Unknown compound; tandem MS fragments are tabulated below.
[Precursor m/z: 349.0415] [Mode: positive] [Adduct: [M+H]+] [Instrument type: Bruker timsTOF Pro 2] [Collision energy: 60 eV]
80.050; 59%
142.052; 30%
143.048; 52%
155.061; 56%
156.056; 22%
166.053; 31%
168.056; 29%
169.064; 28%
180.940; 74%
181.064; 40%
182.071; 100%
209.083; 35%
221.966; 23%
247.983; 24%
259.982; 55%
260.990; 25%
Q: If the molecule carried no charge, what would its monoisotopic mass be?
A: 348.0334
Q: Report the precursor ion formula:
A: C13H14BrN6O+
Q: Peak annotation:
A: 182.071 C11H8N3+; 180.940 C6H2BrN2+; 80.050 C5H6N+
Q: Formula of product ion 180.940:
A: C6H2BrN2+
Q: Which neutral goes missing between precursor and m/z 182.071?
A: C2H6BrN3O
Q: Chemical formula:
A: C13H13BrN6O
Q: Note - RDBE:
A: 10
Q: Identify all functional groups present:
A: methoxy; nitrile; pyridine; pyrrolidine; aryl bromide
Q: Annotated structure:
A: COC1CN(c2ncc(Br)cc2C#N)CC1c1c[nH]nn1
